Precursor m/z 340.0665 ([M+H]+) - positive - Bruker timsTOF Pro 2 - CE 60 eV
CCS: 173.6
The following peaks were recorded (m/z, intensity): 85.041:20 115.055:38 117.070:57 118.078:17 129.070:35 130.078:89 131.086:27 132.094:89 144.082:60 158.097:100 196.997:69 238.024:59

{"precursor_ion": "C14H19BrN3O2+", "fragments": "158.097 C11H12N+, 132.094 C10H12+, 130.078 C10H10+", "formula": "C14H18BrN3O2", "rdbe": "7", "name": "1-[2-(7-bromo-6-methyl-1,2,3,4-tetrahydroisoquinolin-2-yl)acetyl]-3-methylurea", "smiles": "CNC(=O)NC(=O)CN1CCc2cc(C)c(Br)cc2C1"}
